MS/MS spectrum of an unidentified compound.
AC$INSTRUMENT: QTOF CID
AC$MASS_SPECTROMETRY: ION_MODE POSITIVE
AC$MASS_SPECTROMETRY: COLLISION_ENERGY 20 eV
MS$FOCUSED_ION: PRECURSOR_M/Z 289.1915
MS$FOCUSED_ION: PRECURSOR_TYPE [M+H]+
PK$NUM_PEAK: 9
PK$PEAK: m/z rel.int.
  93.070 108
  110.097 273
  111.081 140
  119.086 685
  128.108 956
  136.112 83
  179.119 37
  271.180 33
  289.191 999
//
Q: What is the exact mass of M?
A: 288.1838
Q: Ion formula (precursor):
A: C17H25N2O2+
Q: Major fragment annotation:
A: 271.180 C17H23N2O+, 179.119 C10H15N2O+, 136.112 C9H14N+, 128.108 C7H14NO+, 119.086 C9H11+, 111.081 C7H11O+, 110.097 C7H12N+, 93.070 C7H9+
Q: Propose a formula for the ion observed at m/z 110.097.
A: C7H12N+
Q: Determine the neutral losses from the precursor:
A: H2O (water) to 271.180
Q: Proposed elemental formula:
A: C17H24N2O2
Q: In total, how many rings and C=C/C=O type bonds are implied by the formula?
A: 7
Q: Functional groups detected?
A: urea, benzene ring
Q: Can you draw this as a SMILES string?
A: C1C2CCC(O2)C1CNC(=O)NCc1ccccc1CC
